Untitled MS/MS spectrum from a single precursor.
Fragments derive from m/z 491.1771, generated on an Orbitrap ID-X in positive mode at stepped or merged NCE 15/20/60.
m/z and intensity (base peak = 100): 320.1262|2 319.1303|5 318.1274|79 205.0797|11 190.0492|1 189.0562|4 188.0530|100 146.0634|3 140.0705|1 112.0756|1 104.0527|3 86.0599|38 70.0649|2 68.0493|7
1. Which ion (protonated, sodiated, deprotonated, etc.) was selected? [M+H]+
2. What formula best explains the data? C23H30N4O4S2
3. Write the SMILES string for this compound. CC(=O)NC(C(=O)N1CC(O)CC1C(=O)NCc1ccc(-c2scnc2C)cc1)C(C)(C)S
